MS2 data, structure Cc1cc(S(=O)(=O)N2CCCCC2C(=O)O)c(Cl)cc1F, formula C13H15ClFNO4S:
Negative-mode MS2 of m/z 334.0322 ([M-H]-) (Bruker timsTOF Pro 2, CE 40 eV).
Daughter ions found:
143.0073 100 C7H5ClF-
206.9688 95 C7H5ClFO2S-
98.9320 9
221.9787 4
205.9647 3
123.0268 2
253.0248 2
